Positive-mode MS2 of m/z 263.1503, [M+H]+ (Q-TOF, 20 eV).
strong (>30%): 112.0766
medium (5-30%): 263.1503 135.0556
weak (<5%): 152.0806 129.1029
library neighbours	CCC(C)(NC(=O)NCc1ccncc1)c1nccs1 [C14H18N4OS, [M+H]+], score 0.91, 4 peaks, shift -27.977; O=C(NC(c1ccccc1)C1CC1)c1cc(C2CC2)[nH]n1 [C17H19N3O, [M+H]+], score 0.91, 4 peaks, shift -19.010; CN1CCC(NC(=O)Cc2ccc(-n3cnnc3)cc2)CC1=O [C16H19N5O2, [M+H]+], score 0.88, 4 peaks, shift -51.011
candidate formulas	C13H18N4O2 (+0.2 ppm), C8H19ClN8 (+3.4 ppm), C10H19FN4O3 (-4.2 ppm), C8H18F4N4O (+5.1 ppm), C11H23N2O3P (-6.1 ppm); 9 CHNOPSFCl formulas within 10 ppm
formula	C13H18N4O2
fragments	135.0556 C7H7N2O+, 112.0766 C6H10NO+
smiles	CCc1ncncc1C(=O)NC1CCN(C)C(=O)C1
